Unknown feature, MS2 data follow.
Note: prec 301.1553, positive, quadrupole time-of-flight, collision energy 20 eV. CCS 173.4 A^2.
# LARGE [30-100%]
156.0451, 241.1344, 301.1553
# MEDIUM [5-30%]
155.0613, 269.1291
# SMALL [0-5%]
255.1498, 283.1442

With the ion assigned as [M+H]+, the free molecule has mass 301.1553 - 1.0073 = 300.1480.
33 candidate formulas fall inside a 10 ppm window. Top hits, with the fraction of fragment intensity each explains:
C8H22FN6O3P +1.7 ppm, 100%
C17H20N2O3 +2.1 ppm, 100%
C9H24N4O5S +4.3 ppm, 100%
Fragment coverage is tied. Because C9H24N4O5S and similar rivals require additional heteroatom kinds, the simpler C17H20N2O3 is chosen (+2.1 ppm; RDBE 9).
Major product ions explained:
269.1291 C16H17N2O2+, loss of methanol (CH4O)
241.1344 C15H17N2O+, loss of C2H4O2
156.0451 C10H6NO+, loss of C7H15NO2
155.0613 C10H7N2+, loss of C7H14O3
Fragment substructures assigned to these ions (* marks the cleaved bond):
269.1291 *C(=O)C(NC(=O)c1cccc2cccnc12)C(C)(C)C
241.1344 *C(NC(=O)c1cccc2cccnc12)C(C)(C)C
156.0451 *C(=O)c1cccc2cccnc12
This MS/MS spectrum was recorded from COC(=O)C(NC(=O)c1cccc2cccnc12)C(C)(C)C, which has the formula C17H20N2O3.
